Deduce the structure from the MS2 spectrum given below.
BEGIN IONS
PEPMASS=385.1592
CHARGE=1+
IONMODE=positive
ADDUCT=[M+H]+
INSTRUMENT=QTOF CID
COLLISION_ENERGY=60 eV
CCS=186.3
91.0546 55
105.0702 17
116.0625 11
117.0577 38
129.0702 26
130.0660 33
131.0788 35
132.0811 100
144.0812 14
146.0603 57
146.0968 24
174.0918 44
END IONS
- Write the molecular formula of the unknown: C21H24N2O3S
- Detected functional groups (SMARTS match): amide; sulfonamide; benzene ring
- Structure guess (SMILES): CC(=O)N1CCCc2ccc(S(=O)(=O)N3Cc4ccccc4CC3C)cc21
